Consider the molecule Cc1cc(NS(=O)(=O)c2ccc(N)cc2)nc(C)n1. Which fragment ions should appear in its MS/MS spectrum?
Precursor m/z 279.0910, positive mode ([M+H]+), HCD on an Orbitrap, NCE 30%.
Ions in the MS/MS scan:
TALL, > 30 %: 124.0867
MEDIUM, 5–30 %: 92.0493, 108.0442, 156.0111, 186.0330, 204.0435, 279.0906
SHORT, ≤ 5 %: 122.0710
